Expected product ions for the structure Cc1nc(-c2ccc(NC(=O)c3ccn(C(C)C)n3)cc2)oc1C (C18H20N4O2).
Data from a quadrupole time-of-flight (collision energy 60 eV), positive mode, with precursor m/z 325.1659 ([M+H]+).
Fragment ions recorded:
# STRONG (> 30 %)
95.0246 [C4H3N2O+] 146.0253 215.0825 [C12H11N2O2+]
# MEDIUM (5–30 %)
90.0344 [C6H4N+] 118.0290 [C7H4NO+] 119.0617 [C7H7N2+] 120.0454 [C7H6NO+] 128.0499 [C9H6N+] 137.0716 [C7H9N2O+] 145.0405 161.0839 171.0562 [C10H7N2O+] 172.0636 [C10H8N2O+] 173.0742 188.0953 [C11H12N2O+] 189.1031 [C11H13N2O+]
# WEAK (≤ 5 %)
93.0344 103.0421 [C7H5N+] 146.0605
